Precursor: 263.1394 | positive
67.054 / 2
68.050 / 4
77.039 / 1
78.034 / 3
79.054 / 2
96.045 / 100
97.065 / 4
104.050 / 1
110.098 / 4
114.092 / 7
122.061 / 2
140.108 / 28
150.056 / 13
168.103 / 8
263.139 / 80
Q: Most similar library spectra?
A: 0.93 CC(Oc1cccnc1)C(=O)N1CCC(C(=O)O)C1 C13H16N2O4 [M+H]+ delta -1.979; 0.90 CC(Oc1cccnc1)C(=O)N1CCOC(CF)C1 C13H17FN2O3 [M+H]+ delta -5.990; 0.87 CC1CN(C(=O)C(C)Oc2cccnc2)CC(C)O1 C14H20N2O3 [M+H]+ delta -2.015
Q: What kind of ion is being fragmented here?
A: [M+H]+
Q: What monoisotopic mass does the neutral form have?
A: 262.1317
Q: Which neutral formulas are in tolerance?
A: C14H18N2O3 (+1.5 ppm), C12H20F2N2S (+2.3 ppm), C11H19FN2O4 (-2.9 ppm), C12H15FN6 (-8.0 ppm), C14H18F4 (-8.9 ppm); 13 CHNOPSFCl formulas within 10 ppm
Q: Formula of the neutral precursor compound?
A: C14H18N2O3
Q: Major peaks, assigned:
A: 150.056 C8H8NO2+; 140.108 C8H14NO+; 96.045 C5H6NO+
Q: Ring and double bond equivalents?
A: 7
Q: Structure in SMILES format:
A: CC(Oc1cccnc1)C(=O)N1CC2(CCOC2)C1
Q: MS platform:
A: Bruker timsTOF Pro 2
Q: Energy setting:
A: stepped 20/40/60 eV
Q: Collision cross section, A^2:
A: 166.6
